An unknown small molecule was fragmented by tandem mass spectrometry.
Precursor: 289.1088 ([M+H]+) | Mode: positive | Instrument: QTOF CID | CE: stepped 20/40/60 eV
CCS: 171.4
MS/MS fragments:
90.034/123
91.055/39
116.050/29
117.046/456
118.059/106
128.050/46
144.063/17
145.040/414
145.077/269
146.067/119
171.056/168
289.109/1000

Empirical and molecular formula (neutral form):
C17H12N4O
Translate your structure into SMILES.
O=C(Nc1cnc2ccccc2c1)c1ccc2[nH]cnc2c1
